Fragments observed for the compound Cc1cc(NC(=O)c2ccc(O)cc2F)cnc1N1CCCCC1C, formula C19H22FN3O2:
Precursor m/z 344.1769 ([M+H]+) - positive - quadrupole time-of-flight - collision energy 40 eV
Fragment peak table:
ProductMz	Int. (%)	assignment
262.099	100	C13H13FN3O2+
274.099	79	C14H13FN3O2+
344.177	64	C19H23FN3O2+
139.019	32	C7H4FO2+
123.080	27
124.087	22
Ion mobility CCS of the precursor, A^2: 188.1
